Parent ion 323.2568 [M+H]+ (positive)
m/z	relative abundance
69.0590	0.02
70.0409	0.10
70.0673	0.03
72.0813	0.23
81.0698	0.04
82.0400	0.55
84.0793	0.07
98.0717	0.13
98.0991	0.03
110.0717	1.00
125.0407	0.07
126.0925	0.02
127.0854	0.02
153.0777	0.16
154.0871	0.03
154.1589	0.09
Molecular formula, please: C16H30N6O. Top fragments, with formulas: 154.0871 C6H10N4O+, 153.0777 C6H9N4O+, 110.0717 C5H8N3+, 98.0717 C4H8N3+, 82.0400 C3H4N3+, 81.0698 C6H9+, 72.0813 C4H10N+, 70.0409 C2H4N3+. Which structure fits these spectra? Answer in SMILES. CCn1cnnc1CNC(=O)NCC(CC(C)C)N1CCCC1. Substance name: 3-[(4-ethyl-4H-1,2,4-triazol-3-yl)methyl]-1-[4-methyl-2-(pyrrolidin-1-yl)pentyl]urea. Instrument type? Bruker timsTOF Pro 2. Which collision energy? 60 eV. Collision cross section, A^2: 175.7.
